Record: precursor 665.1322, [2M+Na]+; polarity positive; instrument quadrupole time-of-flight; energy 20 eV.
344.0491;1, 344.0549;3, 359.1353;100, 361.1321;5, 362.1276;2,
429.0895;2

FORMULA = C12H19NO5S2
